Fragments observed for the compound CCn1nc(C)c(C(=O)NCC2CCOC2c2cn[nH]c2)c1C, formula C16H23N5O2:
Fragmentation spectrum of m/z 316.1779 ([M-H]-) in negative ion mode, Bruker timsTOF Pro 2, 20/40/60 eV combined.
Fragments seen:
81.0456   4 "C4H5N2-"
107.0619   16 "C6H7N2-"
137.0717   100 "C7H9N2O-"
149.0722   13 "C8H9N2O-"
CCS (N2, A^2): 178.3
